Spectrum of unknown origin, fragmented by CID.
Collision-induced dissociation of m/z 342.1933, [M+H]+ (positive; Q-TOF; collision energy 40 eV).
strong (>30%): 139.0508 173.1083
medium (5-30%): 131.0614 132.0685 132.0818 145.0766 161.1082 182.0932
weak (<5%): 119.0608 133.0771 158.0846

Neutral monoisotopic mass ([M+H]+): 342.1933 - 1.0073 = 341.1860 Da
Candidate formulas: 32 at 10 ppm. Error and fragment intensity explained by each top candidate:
C15H24FN5O3 -0.9 ppm, 100%
C16H28N3O3P -2.4 ppm, 100%
C18H23N5O2 +2.5 ppm, 100%
C13H24ClN9 +5.0 ppm, 100%
No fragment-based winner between C18H23N5O2 and C13H24ClN9; C18H23N5O2 is assigned (+2.5 ppm, RDBE 10).
Proposed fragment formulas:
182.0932 C8H12N3O2+, loss of C10H12N2
173.1083 C11H13N2+, loss of C7H11N3O2
161.1082 C10H13N2+, loss of C8H11N3O2
145.0766 C9H9N2+, loss of C9H15N3O2
139.0508 C6H7N2O2+, loss of C12H17N3
132.0685 C8H8N2+, loss of C10H16N3O2
131.0614 C8H7N2+, loss of C10H17N3O2
Which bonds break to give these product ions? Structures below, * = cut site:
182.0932 *CN1CCN2C(=O)C(=O)NCC2C1
173.1083 *Cc1nc2ccccc2n1CCC
161.1082 *c1nc2ccccc2n1CCC
Structure: CCCn1c(CN2CCN3C(=O)C(=O)NCC3C2)nc2ccccc21 (C18H23N5O2).
